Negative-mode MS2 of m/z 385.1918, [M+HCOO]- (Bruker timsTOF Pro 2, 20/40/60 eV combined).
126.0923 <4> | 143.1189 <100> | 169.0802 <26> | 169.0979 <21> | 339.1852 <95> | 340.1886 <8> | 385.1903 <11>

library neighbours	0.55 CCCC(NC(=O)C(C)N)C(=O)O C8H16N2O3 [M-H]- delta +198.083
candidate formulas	C14H22F2N8 (+0.1 ppm), C16H28N4O2S (+0.9 ppm), C24H24N2 (-1.0 ppm), C21H25FN2O (-4.4 ppm), C17H29N2O3P (+5.9 ppm); 34 CHNOPSFCl formulas within 10 ppm
formula	C16H28N4O2S
groups	amide; urea; thiazole
smiles	CCC(C)NC(=O)C(C)NC(=O)NCc1csc(C(C)(C)C)n1
